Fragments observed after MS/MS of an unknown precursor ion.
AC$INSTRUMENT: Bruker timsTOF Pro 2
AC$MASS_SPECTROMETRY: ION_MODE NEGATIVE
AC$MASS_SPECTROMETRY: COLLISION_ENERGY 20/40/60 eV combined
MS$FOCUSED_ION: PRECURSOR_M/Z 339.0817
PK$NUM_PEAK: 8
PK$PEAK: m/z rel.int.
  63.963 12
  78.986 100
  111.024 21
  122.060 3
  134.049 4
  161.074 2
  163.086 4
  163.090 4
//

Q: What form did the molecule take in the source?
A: [M-H]-
Q: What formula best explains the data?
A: C15H17FN2O4S
Q: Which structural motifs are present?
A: benzene ring, aryl fluoride
Q: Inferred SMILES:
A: CS(=O)(=O)CC1(Cc2nc(COc3cccc(F)c3)no2)CC1
